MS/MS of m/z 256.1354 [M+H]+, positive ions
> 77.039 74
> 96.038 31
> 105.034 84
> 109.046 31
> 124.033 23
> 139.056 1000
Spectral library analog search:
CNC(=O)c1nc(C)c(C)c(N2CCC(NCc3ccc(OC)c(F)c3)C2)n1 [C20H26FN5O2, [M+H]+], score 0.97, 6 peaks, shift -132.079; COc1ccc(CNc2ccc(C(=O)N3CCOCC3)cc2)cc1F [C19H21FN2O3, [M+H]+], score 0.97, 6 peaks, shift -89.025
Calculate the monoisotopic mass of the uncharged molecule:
255.1271
Best-fit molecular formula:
C13H18FNO3
Annotate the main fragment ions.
139.056 C8H8FO+, 109.046 C7H6F+, 96.038 C6H5F+
Key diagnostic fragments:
109.046 = fluorobenzyl
Structure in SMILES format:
CCN(Cc1ccc(OC)c(F)c1)C(=O)COC
Best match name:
N-ethyl-N-[(3-fluoro-4-methoxyphenyl)methyl]-2-methoxyacetamide
Which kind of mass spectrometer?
Bruker timsTOF Pro 2
Which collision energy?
40 eV
